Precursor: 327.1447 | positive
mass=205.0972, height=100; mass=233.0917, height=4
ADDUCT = [M+H]+
CANDIDATE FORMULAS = C17H26O2S2 (0.0 ppm), C15H20F2N4S (-0.8 ppm), C17H18N4O3 (-1.4 ppm), C16H22O7 (+2.7 ppm), C10H24ClN6O2P (-3.9 ppm); 25 CHNOPSFCl formulas within 5 ppm
FORMULA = C17H18N4O3
FRAGMENTS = 233.0917 C12H13N2O3+; 205.0972 C11H13N2O2+
SMILES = COc1ccccc1N1CCN(CC(=O)Nc2cccnc2)C1=O
INSTRUMENT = Orbitrap ID-X
COLLISION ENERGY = 30% (normalized)
